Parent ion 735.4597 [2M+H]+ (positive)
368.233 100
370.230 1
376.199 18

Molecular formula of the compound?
C22H29N3O2
What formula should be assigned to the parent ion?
C44H59N6O4+
Which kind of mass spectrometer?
Bruker timsTOF Pro 2
Collision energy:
20 eV
CCS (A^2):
271.2
